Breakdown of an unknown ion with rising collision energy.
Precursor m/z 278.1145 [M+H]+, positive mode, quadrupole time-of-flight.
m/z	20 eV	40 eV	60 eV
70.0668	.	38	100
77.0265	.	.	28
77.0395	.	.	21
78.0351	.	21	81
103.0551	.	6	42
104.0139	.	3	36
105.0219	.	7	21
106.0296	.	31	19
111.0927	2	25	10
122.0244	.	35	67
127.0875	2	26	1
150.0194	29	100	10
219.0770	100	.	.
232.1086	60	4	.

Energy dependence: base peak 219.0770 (C11H11N2O3+) at low CE -> 70.0668 (C4H8N+) at high CE.
Question: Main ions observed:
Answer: 232.1086 C12H14N3O2+; 219.0770 C11H11N2O3+; 150.0194 C7H4NO3+; 127.0875 C6H11N2O+; 122.0244 C6H4NO2+; 111.0927 C6H11N2+; 106.0296 C6H4NO+; 105.0219 C6H3NO+
Question: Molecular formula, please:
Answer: C13H15N3O4
Question: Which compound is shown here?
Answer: 5-[2-(methylcarbamoyl)pyrrolidine-1-carbonyl]pyridine-2-carboxylic acid
Question: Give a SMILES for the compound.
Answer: CNC(=O)C1CCCN1C(=O)c1ccc(C(=O)O)nc1
